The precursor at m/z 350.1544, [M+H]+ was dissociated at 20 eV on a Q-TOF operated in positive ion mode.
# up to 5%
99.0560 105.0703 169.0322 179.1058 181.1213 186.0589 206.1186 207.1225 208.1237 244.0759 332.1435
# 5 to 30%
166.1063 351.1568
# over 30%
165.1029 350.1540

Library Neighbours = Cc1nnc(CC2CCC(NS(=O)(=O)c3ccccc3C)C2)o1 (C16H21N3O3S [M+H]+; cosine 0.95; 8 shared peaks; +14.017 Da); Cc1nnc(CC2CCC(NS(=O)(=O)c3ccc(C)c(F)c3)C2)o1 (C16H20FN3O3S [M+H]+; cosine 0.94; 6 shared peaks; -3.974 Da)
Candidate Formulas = C12H26F2NO6P (+1.6 ppm), C17H23N3O3S (+3.2 ppm), C11H24N7O2PS (+6.1 ppm); 58 CHNOPSFCl formulas within 10 ppm
Formula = C17H23N3O3S
Precursor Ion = C17H24N3O3S+
Smiles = Cc1ccc(C)c(S(=O)(=O)NC2CCC(Cc3nnc(C)o3)C2)c1
